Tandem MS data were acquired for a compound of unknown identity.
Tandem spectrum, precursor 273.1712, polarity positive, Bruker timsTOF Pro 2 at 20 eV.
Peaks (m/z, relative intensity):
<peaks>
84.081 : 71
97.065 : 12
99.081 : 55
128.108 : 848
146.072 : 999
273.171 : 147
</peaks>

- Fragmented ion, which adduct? [M+H]+
- Proposed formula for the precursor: C15H21N4O+
- Note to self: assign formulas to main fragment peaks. 146.072 C8H8N3+; 128.108 C7H14NO+; 99.081 C6H11O+; 84.081 C5H10N+
- Which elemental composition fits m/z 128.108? C7H14NO+
- Best-fit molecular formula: C15H20N4O
- Structural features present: secondary amine; benzene ring
- Propose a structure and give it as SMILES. n1(-c2ccccc2)cnnc1CNC(C)C1CCCO1
